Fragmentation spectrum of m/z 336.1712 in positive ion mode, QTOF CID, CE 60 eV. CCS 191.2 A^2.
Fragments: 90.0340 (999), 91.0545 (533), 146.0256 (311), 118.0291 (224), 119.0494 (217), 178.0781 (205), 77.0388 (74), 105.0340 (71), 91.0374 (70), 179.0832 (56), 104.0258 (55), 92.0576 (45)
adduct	[M+H]+
formula	C20H21N3O2
smiles	CCN(CC)C(=O)c1ccc(-c2nnc(-c3ccccc3C)o2)cc1
